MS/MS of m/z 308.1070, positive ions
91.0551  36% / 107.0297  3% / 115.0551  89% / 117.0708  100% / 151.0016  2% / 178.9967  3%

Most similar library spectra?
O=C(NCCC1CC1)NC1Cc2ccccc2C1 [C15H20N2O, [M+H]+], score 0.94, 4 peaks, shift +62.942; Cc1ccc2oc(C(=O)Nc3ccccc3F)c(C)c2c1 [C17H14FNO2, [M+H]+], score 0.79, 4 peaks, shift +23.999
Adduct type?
[M+H]+
Formula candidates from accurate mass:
C14H17N3O3S (+2.2 ppm), C9H18ClN7OS (+4.9 ppm), C8H18N7O2PS (+5.5 ppm), C7H20ClFN5O3P (+6.8 ppm), C11H21N3O3S2 (-8.8 ppm); 45 CHNOPSFCl formulas within 10 ppm
What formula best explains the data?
C14H17N3O3S
Top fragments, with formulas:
117.0708 C9H9+, 115.0551 C9H7+, 91.0551 C7H7+
Which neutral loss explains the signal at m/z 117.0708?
C5H9N3O3S
Are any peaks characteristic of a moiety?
91.0551 = benzyl/tropylium
Annotation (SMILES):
Cc1onc(N)c1S(=O)(=O)N(C)C1CCc2ccccc21
Which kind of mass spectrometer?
Bruker timsTOF Pro 2
CE:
60 eV
CCS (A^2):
166.1
